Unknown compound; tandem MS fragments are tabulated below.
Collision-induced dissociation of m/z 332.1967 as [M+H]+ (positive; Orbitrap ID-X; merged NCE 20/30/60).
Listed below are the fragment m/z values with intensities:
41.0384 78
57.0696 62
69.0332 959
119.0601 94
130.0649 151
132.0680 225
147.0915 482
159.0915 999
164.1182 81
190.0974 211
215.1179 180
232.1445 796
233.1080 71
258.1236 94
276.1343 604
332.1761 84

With [M+H]+ as the ion type, we get M = 332.1967 - 1.0073 = 331.1894.
Only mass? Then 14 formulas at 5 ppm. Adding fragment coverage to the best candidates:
C18H25N3O3 -0.5 ppm, 99%
C9H27FN7O3P -0.8 ppm, 59%
C12H26N7O2P +2.6 ppm, 60%
C11H22FN9O2 +4.1 ppm, 60%
Highest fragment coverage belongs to C18H25N3O3, which deviates by -0.5 ppm and has RDBE 8.
Main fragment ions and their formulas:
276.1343 C14H18N3O3+, loss of butene (C4H8)
232.1445 C13H18N3O+, loss of a Boc group, as isobutene + CO2 (C5H8O2)
215.1179 C13H15N2O+, loss of C5H11NO2
190.0974 C10H12N3O+, loss of C8H14O2
159.0915 C10H11N2+, loss of C8H15NO3
147.0915 C9H11N2+, loss of C9H15NO3
132.0680 C8H8N2+, loss of C10H18NO3
130.0649 C9H8N+, loss of C9H18N2O3
69.0332 C4H5O+, loss of C14H21N3O2
Substructures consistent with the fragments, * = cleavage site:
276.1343 *OC(=O)N1CC(Nc2ccccc2NC(=O)C2CC2)C1
232.1445 *N1CC(Nc2ccccc2NC(=O)C2CC2)C1
215.1179 *CC(C*)Nc1ccccc1NC(=O)C1CC1
147.0915 *c1ccccc1NC1CN(*)C1
Note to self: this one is C1CC1C(=O)Nc1ccccc1NC1CN(C(=O)OC(C)(C)C)C1, C18H25N3O3.
